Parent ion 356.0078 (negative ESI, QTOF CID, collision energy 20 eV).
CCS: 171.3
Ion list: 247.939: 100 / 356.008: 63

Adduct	[M-H]-
Neutral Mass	357.0147
Formula	C13H16BrN3O2S
Precursor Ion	C13H15BrN3O2S-
Fragments	247.939 C7H7BrNO2S-
Groups	sulfonamide; benzene ring; pyrazole; aryl bromide
Smiles	Cc1cc(Br)cc(S(=O)(=O)NCc2cnn(C)c2C)c1
